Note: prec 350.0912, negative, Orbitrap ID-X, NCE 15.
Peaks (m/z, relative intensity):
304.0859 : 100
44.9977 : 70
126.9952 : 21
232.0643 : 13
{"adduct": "[M+HCOO]-", "formula": "C15H16ClN3O2", "groups": "amide; benzene ring; pyrimidine; aryl chloride", "smiles": "Cc1cc(CNC(=O)C(C)Oc2cccc(Cl)c2)ncn1", "name": "2-(3-chlorophenoxy)-N-[(6-methylpyrimidin-4-yl)methyl]propanamide"}
